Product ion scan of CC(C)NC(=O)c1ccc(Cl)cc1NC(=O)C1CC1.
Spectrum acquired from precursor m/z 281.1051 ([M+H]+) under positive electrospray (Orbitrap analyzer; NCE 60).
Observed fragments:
- HIGH (above 30% of base peak): 69.033
- MID (5-30%): 41.039,60.081,126.010,141.057,154.005,176.026,179.985
